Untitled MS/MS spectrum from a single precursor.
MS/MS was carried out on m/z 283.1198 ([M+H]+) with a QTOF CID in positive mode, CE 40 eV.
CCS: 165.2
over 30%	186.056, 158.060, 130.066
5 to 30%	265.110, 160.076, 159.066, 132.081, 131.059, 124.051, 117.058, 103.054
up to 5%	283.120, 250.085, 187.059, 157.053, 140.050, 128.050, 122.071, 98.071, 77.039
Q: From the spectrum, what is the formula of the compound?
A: C15H14N4O2
Q: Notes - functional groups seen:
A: amide; pyridine; furan; pyrazole
Q: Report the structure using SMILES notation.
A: Cc1nc(-c2ccco2)ccc1C(=O)Nc1ccn(C)n1
